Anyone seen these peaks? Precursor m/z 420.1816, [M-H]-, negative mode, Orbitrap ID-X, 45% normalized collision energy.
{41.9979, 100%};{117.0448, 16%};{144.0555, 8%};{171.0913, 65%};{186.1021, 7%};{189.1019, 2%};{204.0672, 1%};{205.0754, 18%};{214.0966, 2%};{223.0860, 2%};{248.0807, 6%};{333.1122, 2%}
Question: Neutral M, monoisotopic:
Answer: 421.1903
Question: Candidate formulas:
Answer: C26H23N5O (-3.3 ppm), C14H29F2N3O9 (+4.0 ppm), C20H28ClF4N3 (-4.5 ppm); 59 CHNOPSFCl formulas within 5 ppm
Question: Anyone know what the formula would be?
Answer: C26H23N5O
Question: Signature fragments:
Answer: 41.9979 = cyanate
Question: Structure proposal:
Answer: CC(C)C(NC(=O)c1cc(-c2cccnc2)nc2ccccc12)c1nc2ccccc2[nH]1
